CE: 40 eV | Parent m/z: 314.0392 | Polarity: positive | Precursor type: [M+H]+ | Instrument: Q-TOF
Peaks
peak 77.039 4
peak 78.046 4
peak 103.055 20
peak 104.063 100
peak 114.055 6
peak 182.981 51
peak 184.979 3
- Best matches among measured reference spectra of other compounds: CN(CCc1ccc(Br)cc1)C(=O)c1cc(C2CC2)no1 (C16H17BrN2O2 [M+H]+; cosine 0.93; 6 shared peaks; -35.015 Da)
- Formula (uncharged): C13H16BrNO3
- Structure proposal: CC(C(=O)O)C(=O)N(C)C(C)c1ccccc1Br
